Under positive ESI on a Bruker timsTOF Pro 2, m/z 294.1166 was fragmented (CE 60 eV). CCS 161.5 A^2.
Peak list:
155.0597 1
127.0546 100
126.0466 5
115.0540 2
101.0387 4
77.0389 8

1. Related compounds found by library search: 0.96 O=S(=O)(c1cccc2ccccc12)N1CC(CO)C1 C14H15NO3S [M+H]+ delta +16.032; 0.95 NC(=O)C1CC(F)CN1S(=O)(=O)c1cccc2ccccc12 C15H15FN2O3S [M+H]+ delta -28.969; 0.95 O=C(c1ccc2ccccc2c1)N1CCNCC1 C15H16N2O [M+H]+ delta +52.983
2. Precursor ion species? [M+H]+
3. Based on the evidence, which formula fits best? C15H19NO3S
4. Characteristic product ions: 77.0389 = phenyl
5. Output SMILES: c12ccccc1cccc2S(=O)(=O)NC(C)C(C)CO
